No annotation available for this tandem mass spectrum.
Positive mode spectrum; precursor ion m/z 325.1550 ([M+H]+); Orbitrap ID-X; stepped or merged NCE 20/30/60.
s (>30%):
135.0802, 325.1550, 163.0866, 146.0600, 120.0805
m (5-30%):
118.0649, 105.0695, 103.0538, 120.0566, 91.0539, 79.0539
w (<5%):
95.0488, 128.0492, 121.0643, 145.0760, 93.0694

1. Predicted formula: C19H20N2O3
2. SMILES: COc1cc(CC(=O)Nc2cccc3c2CCNC3=O)ccc1C
3. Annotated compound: 2-(3-methoxy-4-methylphenyl)-N-(1-oxo-1,2,3,4-tetrahydroisoquinolin-5-yl)acetamide
